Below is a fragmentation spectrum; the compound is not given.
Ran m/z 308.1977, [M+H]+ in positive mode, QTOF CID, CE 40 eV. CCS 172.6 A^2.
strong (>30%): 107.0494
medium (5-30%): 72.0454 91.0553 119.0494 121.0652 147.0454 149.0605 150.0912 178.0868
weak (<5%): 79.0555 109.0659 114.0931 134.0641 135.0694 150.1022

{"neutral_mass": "307.1896", "precursor_ion": "C16H26N3O3+", "fragments": "178.0868 C10H12NO2+; 150.0912 C9H12NO+; 147.0454 C9H7O2+; 121.0652 C8H9O+; 119.0494 C8H7O+; 107.0494 C7H7O+; 91.0553 C7H7+; 72.0454 C3H6NO+", "diagnostic_ions": "91.0553 = benzyl/tropylium", "formula": "C16H25N3O3", "rdbe": "6", "groups": "amide, secondary amine, tertiary amine, benzene ring, morpholine", "name": "N-methyl-2-[2-({[(4-methylmorpholin-2-yl)methyl]amino}methyl)phenoxy]acetamide", "smiles": "c1ccc(CNCC2CN(C)CCO2)c(OCC(=O)NC)c1"}
